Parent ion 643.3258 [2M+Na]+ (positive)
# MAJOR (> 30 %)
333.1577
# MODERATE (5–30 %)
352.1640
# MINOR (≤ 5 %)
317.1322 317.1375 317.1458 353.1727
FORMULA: C16H23FN2O3
GROUPS: methoxy, urea, benzene ring, aryl fluoride
SMILES: COc1cc(C(C)NC(=O)NC(C)C2CCCO2)ccc1F
INSTRUMENT: Bruker timsTOF Pro 2
COLLISION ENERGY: 40 eV
CCS: 242.2
